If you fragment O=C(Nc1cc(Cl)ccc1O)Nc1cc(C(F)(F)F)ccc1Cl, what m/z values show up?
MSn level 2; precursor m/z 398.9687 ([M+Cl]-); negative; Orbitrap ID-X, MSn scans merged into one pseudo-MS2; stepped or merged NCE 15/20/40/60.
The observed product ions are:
	76.0191  0.026
	132.0090  0.268
	161.9695  0.096
	167.9856  1.000
	362.9906  0.085
